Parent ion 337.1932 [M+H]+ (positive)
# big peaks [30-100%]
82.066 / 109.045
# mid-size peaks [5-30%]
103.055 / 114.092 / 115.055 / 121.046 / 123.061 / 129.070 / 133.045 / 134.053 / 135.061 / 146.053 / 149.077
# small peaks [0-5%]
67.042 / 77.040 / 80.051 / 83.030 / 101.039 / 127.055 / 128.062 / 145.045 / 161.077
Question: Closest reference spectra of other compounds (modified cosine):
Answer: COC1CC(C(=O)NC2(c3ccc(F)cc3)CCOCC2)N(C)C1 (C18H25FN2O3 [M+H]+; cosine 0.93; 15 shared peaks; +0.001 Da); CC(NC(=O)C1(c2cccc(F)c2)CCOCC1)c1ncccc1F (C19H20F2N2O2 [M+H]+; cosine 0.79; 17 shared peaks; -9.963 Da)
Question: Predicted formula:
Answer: C18H25FN2O3
Question: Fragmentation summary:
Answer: 114.092 C6H12NO+, 109.045 C7H6F+, 82.066 C5H8N+
Question: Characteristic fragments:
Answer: 109.045 = fluorobenzyl
Question: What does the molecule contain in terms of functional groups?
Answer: amide, methoxy, tertiary amine, benzene ring, pyrrolidine, aryl fluoride
Question: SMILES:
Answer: COC1CC(C(=O)NC2(c3cccc(F)c3)CCOCC2)N(C)C1
Question: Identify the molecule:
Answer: (2S,4S)-N-[4-(3-fluorophenyl)oxan-4-yl]-4-methoxy-1-methylpyrrolidine-2-carboxamide
Question: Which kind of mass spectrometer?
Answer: Bruker timsTOF Pro 2
Question: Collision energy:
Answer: 60 eV
Question: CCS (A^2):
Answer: 178.9
